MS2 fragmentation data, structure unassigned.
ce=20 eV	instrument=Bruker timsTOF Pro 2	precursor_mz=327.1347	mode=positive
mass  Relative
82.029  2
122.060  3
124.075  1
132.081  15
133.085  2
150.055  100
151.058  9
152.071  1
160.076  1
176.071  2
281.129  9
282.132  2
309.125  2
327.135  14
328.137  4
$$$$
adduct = [M+H]+
neutral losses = CH2O2 (formic acid (or H2O + CO)) to 281.129
formula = C18H18N2O4
smiles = Cc1noc(C2CC2)c1C(=O)N1Cc2ccccc2C(C(=O)O)C1
name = 2-(5-cyclopropyl-3-methyl-1,2-oxazole-4-carbonyl)-1,2,3,4-tetrahydroisoquinoline-4-carboxylic acid
